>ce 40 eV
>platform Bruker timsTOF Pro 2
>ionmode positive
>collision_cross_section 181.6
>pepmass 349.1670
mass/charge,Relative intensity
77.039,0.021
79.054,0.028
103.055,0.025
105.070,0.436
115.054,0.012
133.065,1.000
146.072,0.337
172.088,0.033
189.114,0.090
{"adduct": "[M+H]+", "formula": "C20H20N4O2", "smiles": "N#Cc1ccnc(N2CCN(C(=O)C3CCOc4ccccc43)CC2)c1", "name": "2-[4-(3,4-dihydro-2H-1-benzopyran-4-carbonyl)piperazin-1-yl]pyridine-4-carbonitrile"}
